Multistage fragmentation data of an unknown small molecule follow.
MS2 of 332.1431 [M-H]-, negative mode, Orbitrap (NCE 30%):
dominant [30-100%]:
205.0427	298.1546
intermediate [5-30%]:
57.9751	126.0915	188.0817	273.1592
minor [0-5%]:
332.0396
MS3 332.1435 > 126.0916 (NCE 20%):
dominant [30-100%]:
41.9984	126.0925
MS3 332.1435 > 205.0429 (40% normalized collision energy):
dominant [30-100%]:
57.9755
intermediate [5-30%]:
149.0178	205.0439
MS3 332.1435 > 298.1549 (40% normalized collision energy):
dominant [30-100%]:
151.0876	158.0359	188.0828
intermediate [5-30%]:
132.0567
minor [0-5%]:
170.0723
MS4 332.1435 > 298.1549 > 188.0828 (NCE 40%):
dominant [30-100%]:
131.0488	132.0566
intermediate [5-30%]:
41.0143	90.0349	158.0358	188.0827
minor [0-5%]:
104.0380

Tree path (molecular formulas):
C17H22N3O2S- -(C10H10N2OS)-> C7H12NO-
C17H22N3O2S- -(C7H13NO)-> C10H9N2OS-
C17H22N3O2S- -(H2S)-> C17H20N3O2-
{"formula": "C17H23N3O2S", "smiles": "CCC(=O)Nc1cccc(NC(=S)NC(=O)C2CCCCC2)c1"}
